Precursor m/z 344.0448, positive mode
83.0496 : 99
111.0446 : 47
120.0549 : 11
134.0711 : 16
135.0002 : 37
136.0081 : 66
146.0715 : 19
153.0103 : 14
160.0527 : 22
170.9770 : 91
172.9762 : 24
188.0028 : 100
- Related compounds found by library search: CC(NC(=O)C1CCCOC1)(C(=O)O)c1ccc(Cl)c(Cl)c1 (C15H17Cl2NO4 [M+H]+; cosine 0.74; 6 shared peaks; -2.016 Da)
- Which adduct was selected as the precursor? [M+H]+
- Neutral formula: C15H15Cl2NO4
- Putative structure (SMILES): CC(NC(=O)C1C2COCC21)(C(=O)O)c1ccc(Cl)c(Cl)c1
- Which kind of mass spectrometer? Bruker timsTOF Pro 2
- Which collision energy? 60 eV
- CCS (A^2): 179.3
